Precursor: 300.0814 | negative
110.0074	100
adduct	[M-H]-
neutral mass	301.0885
formula	C15H15N3O2S
rdbe	10
smiles	NC(=O)c1ccc(NC(=O)CCSc2ccccn2)cc1
instrument	Bruker timsTOF Pro 2
collision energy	20 eV
ccs	175.7
